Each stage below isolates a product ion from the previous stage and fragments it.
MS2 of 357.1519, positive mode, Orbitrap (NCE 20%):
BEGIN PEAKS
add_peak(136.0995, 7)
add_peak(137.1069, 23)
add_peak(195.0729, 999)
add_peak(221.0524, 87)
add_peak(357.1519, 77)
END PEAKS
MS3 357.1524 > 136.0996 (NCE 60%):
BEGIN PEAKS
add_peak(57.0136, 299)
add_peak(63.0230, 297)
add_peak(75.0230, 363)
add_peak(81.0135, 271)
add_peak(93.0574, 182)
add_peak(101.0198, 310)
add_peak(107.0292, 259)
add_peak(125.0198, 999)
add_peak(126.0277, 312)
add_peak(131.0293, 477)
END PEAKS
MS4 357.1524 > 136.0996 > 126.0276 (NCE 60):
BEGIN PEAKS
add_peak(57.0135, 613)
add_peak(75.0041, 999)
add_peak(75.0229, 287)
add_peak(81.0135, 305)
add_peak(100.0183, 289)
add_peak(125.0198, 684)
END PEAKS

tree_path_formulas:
C19H19F2N4O+ -(C11H7F2N2O)-> C8H12N2+
ADDUCT	[M+H]+
FORMULA	C19H18F2N4O
SMILES	Cc1cc(NC(=O)Nc2ccc(N(C)C)cc2)c2cc(F)cc(F)c2n1
